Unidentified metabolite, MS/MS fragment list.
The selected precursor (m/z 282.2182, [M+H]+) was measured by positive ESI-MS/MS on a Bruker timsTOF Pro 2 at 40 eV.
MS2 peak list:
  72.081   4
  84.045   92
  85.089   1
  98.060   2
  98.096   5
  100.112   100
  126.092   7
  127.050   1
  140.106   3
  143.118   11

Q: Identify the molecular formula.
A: C15H27N3O2
Q: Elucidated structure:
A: C=C(C)CN(CC)C(=O)NC1CC(=O)N(C(C)(C)C)C1
